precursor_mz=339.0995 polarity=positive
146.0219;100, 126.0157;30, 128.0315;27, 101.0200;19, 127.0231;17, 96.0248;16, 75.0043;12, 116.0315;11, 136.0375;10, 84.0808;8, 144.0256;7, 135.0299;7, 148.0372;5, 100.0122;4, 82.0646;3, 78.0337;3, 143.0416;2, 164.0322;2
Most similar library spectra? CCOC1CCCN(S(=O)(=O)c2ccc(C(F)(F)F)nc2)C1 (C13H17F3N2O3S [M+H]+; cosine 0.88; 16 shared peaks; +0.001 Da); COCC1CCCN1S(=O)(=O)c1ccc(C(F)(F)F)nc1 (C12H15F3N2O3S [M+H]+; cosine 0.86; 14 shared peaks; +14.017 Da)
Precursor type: [M+H]+
Neutral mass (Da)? 338.0912
Possible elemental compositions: C13H17F3N2O3S (+3.0 ppm), C19H18N2S2 (+3.2 ppm), C15H16ClFN4O2 (-7.0 ppm), C13H14F4N2O4 (+9.6 ppm); 96 CHNOPSFCl formulas within 10 ppm
Which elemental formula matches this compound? C13H17F3N2O3S
Main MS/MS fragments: 148.0372 C6H5F3N+, 146.0219 C6H3F3N+, 84.0808 C5H10N+
2D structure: CCN(CC1CCCO1)S(=O)(=O)c1ccc(C(F)(F)F)nc1
MS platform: Bruker timsTOF Pro 2
CE: 60 eV
Collision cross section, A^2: 168.5
